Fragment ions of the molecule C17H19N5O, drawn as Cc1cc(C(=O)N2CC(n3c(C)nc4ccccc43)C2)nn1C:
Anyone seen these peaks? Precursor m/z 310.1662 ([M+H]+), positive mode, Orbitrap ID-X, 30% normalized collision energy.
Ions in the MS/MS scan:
310.1661	21	C17H20N5O+
178.0974	20	C9H12N3O+
159.0915	3	C10H11N2+
141.0656	57
123.0550	100	C6H7N2O+
